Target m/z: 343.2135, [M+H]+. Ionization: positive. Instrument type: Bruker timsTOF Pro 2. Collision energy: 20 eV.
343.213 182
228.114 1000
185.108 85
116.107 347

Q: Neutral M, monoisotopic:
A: 342.2056
Q: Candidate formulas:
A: C19H26N4O2 (+1.9 ppm), C17H31N2O3P (-2.9 ppm), C16H30N4O2S (-8.0 ppm), C19H31FO2S (+9.8 ppm); 35 CHNOPSFCl formulas within 10 ppm
Q: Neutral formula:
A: C19H26N4O2
Q: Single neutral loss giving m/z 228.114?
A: C6H13NO
Q: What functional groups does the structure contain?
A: alcohol; urea; benzene ring; piperidine; pyrazole
Q: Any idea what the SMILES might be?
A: Cc1cc(C)n(-c2ccccc2CNC(=O)N2CCCC(CO)C2)n1
Q: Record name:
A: N-{[2-(3,5-dimethyl-1H-pyrazol-1-yl)phenyl]methyl}-3-(hydroxymethyl)piperidine-1-carboxamide
